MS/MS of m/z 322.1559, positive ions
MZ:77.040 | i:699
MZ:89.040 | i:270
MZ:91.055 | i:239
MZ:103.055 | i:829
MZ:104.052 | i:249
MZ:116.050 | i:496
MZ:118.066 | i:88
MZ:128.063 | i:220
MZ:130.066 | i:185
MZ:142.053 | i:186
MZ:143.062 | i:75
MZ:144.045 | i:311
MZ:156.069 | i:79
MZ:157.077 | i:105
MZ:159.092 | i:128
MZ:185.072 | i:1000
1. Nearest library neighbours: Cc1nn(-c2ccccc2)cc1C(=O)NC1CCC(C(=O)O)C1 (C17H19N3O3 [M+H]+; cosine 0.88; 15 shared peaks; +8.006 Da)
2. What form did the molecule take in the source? [M+H]+
3. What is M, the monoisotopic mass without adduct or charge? 321.1477
4. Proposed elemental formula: C19H19N3O2
5. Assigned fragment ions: 185.072 C11H9N2O+; 144.045 C9H6NO+; 116.050 C8H6N+; 104.052 C7H6N+; 103.055 C8H7+; 91.055 C7H7+; 89.040 C7H5+; 77.040 C6H5+
6. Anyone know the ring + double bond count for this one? 12
7. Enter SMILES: Cc1nn(-c2ccccc2)cc1C(=O)NC(CO)c1ccccc1
8. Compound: N-(2-hydroxy-1-phenylethyl)-3-methyl-1-phenyl-1H-pyrazole-4-carboxamide
9. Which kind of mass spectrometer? Bruker timsTOF Pro 2
10. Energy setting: 60 eV
11. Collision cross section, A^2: 184.4
